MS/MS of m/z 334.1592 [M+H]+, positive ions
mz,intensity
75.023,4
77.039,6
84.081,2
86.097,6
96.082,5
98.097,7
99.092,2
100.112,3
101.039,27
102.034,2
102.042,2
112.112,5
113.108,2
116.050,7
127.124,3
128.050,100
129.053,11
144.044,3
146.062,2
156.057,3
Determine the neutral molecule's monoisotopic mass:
333.1511
Candidate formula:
C17H23N3O2S
Q: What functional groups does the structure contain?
tertiary amine, sulfonamide, benzene ring, pyridine, pyrrolidine
Output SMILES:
c12cccc(S(=O)(=O)N3CCC(N(CC)CC)C3)c1ccnc2
What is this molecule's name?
N,N-diethyl-1-(isoquinoline-5-sulfonyl)pyrrolidin-3-amine
Instrument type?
Bruker timsTOF Pro 2
CE:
60 eV
Collision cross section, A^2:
174.4
